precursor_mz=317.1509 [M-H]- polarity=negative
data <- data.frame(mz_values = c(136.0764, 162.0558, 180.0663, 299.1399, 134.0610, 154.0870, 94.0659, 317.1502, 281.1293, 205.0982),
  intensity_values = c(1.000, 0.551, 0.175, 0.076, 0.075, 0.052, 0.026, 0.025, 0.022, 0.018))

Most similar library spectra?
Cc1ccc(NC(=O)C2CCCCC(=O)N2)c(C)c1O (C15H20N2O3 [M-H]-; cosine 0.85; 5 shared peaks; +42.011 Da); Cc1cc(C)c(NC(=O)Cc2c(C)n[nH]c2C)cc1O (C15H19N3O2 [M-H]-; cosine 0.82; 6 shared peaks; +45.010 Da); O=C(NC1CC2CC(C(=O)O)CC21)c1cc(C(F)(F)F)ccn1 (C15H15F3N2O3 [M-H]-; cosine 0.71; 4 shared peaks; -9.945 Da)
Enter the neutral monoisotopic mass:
318.1580
Which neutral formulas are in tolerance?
C17H22N2O4 (+0.7 ppm), C13H26F3O3P (+3.2 ppm), C16H25F2O2P (+6.8 ppm), C13H18N8O2 (+9.1 ppm), C17H23ClN4 (-9.3 ppm); 35 CHNOPSFCl formulas within 10 ppm
Predicted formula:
C17H22N2O4
Which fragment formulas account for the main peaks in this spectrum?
299.1399 C17H19N2O3-; 180.0663 C9H10NO3-; 162.0558 C9H8NO2-; 136.0764 C8H10NO-; 134.0610 C8H8NO-
Losses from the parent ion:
H2O (water) to 299.1399
Double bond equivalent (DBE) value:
8
Annotated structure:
C(=O)(Cc1c(C)cc(C)[nH]c1=O)NC1CC2CC(C(=O)O)CC21
Instrument:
Bruker timsTOF Pro 2
CE:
40 eV
Collision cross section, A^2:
172.1
